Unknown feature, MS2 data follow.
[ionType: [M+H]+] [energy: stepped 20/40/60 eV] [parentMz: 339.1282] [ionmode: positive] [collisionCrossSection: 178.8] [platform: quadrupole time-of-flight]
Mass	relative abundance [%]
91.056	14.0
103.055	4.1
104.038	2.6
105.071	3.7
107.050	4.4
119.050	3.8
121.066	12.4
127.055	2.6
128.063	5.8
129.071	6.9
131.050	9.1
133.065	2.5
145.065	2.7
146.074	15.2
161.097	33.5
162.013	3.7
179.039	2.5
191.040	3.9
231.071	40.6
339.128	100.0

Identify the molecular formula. C18H18N4OS. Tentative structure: COc1ccc(C2CCCN2c2nnc(-c3ccccn3)s2)cc1. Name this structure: 2-{5-[2-(4-methoxyphenyl)pyrrolidin-1-yl]-1,3,4-thiadiazol-2-yl}pyridine.
